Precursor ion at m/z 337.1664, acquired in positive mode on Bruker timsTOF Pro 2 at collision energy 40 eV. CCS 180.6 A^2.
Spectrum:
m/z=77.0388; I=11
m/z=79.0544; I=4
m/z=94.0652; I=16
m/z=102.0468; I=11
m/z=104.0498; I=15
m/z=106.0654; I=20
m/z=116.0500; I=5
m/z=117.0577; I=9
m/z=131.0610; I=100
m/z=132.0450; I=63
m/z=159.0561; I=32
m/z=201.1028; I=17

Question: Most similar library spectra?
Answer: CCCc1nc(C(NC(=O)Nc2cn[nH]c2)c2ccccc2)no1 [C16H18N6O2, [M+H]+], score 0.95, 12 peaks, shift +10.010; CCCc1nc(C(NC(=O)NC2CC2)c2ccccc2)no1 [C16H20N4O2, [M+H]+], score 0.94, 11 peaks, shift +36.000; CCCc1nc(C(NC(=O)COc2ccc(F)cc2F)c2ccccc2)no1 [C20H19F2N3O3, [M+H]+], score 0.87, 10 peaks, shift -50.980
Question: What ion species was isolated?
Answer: [M+H]+
Question: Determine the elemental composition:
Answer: C19H20N4O2
Question: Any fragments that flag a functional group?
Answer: 77.0388 = phenyl
Question: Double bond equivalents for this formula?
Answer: 12
Question: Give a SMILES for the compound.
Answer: CCCc1nc(C(NC(=O)Nc2ccccc2)c2ccccc2)no1
